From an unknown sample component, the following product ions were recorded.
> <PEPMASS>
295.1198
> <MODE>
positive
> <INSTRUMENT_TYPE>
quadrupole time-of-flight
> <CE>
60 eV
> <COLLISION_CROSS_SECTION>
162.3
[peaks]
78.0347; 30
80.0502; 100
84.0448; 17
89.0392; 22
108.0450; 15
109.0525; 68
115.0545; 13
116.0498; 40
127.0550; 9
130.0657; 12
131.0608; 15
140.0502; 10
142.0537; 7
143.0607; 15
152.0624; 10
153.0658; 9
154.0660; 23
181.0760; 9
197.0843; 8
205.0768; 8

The [M+H]+ assignment implies a neutral mass of 295.1198 - 1.0073 = 294.1125 Da.
Entry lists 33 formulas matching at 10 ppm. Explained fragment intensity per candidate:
C13H15FN4O3 -1.0 ppm, 98%
C16H14N4O2 +2.9 ppm, 100%
C9H11FN10O +8.1 ppm, 100%
C13H18N4O2S -8.6 ppm, 100%
Tie-break: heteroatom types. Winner C16H14N4O2 (+2.9 ppm, RDBE 12); runner-up C9H11FN10O needs more element kinds.
The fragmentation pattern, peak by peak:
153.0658 C7H9N2O2+, loss of C9H6N2
143.0607 C9H7N2+, loss of C7H8N2O2
108.0450 C6H6NO+, loss of C10H9N3O
80.0502 C5H6N+, loss of C11H9N3O2
78.0347 C5H4N+, loss of C11H11N3O2
These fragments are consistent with 1-methyl-2-oxo-N-[3-(1H-pyrazol-5-yl)phenyl]-1,2-dihydropyridine-4-carboxamide, C16H14N4O2 (Cn1ccc(C(=O)Nc2cccc(-c3ccn[nH]3)c2)cc1=O).
